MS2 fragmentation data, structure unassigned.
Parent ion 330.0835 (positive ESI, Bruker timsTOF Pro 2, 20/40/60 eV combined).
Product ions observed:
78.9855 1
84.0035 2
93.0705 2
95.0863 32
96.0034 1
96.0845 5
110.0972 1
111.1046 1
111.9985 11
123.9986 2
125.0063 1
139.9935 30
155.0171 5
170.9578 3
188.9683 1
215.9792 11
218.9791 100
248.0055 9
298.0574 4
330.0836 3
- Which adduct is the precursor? [M+H]+
- Which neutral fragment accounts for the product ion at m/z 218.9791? C7H13N
- Give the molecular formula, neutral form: C14H19NO4S2
- Propose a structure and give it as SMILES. COC(=O)c1scc(C)c1S(=O)(=O)N1CC2C(C1)C2(C)C
- What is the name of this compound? methyl 3-({6,6-dimethyl-3-azabicyclo[3.1.0]hexan-3-yl}sulfonyl)-4-methylthiophene-2-carboxylate
